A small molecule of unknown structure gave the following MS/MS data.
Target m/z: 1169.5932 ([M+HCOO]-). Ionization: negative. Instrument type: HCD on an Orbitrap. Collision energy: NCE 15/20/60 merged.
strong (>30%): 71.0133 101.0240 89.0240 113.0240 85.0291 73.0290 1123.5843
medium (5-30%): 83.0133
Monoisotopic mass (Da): 1124.5979. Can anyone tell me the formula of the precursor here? C55H93O26-. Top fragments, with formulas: 113.0240 C5H5O3-, 101.0240 C4H5O3-, 89.0240 C3H5O3-, 85.0291 C4H5O2-, 71.0133 C3H3O2-. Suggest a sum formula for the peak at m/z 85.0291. C4H5O2-. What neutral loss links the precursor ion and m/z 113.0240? C50H88O23. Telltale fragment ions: 113.0240 = hexuronic-acid or hexose ring fragment. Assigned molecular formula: C54H92O24. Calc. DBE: 9. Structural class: Steroids and steroid derivatives / Steroidal glycosides. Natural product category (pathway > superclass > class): Terpenoids; Triterpenoids. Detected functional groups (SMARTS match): alcohol; glycoside; steroid-type tetracycle. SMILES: C1(O)CC2(C)C(C(C)CCC(OC3OC(COC4OC(CO)C(O)C(O)C4O)C(O)C(O)C3O)C(C)(C)O)CCC2(C)C2CC=C3C(CCC(OC4OC(COC5OC(CO)C(O)C(O)C5O)C(O)C(O)C4O)C3(C)C)C12C. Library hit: Mogroside IV-A. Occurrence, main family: Cucurbitaceae.
